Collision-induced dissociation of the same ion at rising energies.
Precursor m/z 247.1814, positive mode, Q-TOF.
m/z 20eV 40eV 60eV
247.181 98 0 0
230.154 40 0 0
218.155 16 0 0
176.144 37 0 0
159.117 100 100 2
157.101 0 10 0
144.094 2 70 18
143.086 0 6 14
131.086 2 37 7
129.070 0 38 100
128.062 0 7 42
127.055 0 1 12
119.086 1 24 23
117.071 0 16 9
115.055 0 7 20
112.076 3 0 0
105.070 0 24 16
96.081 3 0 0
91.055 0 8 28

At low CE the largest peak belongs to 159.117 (C12H15+); by high CE, 129.070 (C10H9+) is largest.
Adduct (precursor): [M+H]+. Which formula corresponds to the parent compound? C15H22N2O. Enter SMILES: c1ccc(C)c(C)c1C1CCCN1C(=O)CCN.
